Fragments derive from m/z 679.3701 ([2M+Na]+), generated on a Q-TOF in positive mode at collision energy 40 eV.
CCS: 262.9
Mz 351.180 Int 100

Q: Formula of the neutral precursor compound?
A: C18H24N4O2
Q: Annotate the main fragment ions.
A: 351.180 C18H24N4NaO2+
